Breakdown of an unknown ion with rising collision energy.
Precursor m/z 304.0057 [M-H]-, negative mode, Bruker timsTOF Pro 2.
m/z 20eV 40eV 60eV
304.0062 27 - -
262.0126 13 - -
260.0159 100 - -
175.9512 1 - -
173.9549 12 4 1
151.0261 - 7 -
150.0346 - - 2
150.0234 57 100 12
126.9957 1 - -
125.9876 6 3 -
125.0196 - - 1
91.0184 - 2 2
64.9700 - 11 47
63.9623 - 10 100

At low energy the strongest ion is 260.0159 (C10H11ClNO3S-), but at high energy 63.9623 (O2S-) outgrows it.
1. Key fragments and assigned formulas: 260.0159 C10H11ClNO3S-; 173.9549 C6H3ClO2S-; 150.0234 C4H8NO3S-; 64.9700 HO2S-; 63.9623 O2S-
2. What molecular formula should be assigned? C11H12ClNO5S
3. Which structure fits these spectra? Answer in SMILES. O=C(O)c1ccc(Cl)c(S(=O)(=O)N2CCOCC2)c1
4. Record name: 4-chloro-3-(morpholine-4-sulfonyl)benzoic acid
